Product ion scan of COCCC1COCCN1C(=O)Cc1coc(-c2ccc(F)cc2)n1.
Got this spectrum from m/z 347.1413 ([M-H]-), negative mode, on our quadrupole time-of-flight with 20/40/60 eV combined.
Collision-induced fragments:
- 82.067 -> I=7
- 121.026 -> I=5
- 176.051 -> I=82
- 176.059 -> I=18
- 202.026 -> I=13
- 202.032 -> I=15
- 202.039 -> I=4
- 202.067 -> I=5
- 226.109 -> I=6
- 241.119 -> I=8
- 257.108 -> I=3
- 316.117 -> I=6
- 347.143 -> I=100
